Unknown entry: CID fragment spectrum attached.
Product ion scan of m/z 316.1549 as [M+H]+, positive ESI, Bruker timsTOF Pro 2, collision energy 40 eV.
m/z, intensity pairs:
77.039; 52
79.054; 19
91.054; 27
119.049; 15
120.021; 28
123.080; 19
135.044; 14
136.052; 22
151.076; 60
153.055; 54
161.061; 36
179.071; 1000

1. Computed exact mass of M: 315.1471
2. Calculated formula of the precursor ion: C18H22NO4+
3. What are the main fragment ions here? 179.071 C10H11O3+, 161.061 C10H9O2+, 153.055 C8H9O3+, 151.076 C9H11O2+, 77.039 C6H5+
4. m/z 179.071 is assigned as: C10H11O3+
5. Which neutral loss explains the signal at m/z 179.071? C8H11NO
6. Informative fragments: 91.054 = benzyl/tropylium; 77.039 = phenyl
7. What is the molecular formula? C18H21NO4
8. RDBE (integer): 9
9. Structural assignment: COc1cc(CNCc2ccccc2CO)cc2c1OCCO2
